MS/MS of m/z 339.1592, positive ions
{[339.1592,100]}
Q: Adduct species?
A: [M+H]+
Q: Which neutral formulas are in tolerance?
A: C9H23ClN10S (+0.8 ppm), C14H22N6O2S (-1.7 ppm), C22H18N4 (-3.6 ppm); 26 CHNOPSFCl formulas within 5 ppm
Q: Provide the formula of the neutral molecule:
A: C14H22N6O2S
Q: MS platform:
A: Orbitrap ID-X
Q: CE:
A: NCE 15%
